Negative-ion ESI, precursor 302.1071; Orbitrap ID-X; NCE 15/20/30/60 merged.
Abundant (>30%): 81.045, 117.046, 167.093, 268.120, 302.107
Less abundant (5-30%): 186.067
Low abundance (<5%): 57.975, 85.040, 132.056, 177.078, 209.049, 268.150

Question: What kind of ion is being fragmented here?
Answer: [M-H]-
Question: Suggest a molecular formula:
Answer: C14H17N5OS
Question: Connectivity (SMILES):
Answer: Cc1cnn(CCC(=O)NNC(=S)Nc2ccccc2)c1
